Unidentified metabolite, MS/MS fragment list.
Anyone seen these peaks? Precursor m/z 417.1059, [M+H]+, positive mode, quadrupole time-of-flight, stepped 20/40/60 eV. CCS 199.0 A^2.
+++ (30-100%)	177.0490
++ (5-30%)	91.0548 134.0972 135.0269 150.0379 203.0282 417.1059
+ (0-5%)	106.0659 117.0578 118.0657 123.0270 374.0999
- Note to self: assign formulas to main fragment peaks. 203.0282 C10H7N2OS+, 177.0490 C9H9N2S+, 150.0379 C8H8NS+, 91.0548 C7H7+
- Fragment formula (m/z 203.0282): C10H7N2OS+
- Determine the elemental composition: C19H20N4O3S2
- Calculate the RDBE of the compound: 12
- Groups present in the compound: sulfonamide; urea; benzene ring; thiazole
- Structure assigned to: 1-{[4-(dimethylsulfamoyl)phenyl]methyl}-3-(5-phenyl-1,3-thiazol-2-yl)urea
- Output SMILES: CN(C)S(=O)(=O)c1ccc(CNC(=O)Nc2ncc(-c3ccccc3)s2)cc1
